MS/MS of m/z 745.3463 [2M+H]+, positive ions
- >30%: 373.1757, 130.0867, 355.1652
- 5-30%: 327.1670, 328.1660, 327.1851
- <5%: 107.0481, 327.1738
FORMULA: C20H24N2O5
FRAGMENTS: 373.1757 C20H25N2O5+, 355.1652 C20H23N2O4+, 130.0867 C6H12NO2+
SMILES: Cc1noc(C)c1COc1ccc(CC(=O)N2CCCCC2C(=O)O)cc1
INSTRUMENT: Bruker timsTOF Pro 2
COLLISION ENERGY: 40 eV
CCS: 263.6
